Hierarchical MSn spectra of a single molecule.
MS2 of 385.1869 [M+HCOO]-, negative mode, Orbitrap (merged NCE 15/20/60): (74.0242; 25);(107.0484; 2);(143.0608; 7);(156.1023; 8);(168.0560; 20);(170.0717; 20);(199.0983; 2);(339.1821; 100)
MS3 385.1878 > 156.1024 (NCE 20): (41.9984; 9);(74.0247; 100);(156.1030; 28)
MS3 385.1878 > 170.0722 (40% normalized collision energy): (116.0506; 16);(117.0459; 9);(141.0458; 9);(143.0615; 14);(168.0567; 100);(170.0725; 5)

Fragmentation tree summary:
C20H25N4O4- -(C12H11N3O2)-> C8H14NO2-
C20H25N4O4- -(C10H17NO4)-> C10H8N3-
FORMULA: C19H24N4O2
SMILES: C(=O)(COC1CCCCC1)N1CCc2[nH]cnc2C1c1cccnc1
